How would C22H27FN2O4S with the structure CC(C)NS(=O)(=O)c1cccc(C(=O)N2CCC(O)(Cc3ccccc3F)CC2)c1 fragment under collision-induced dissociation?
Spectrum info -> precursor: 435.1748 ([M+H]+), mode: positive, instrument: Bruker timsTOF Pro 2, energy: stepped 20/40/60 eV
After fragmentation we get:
# STRONG, above 30% of base peak
105.0337 [C7H5O+]	168.9959 [C7H5O3S+]	184.0068 [C7H6NO3S+]	226.0538	417.1658 [C22H26FN2O3S+]
# MEDIUM, 5-30%
109.0451 [C7H6F+]	121.0285 [C7H5O2+]	134.0603 [C8H8NO+]	178.0870	375.1180 [C19H20FN2O3S+]	419.1644	435.1765 [C22H28FN2O4S+]
Collision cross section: 208.4
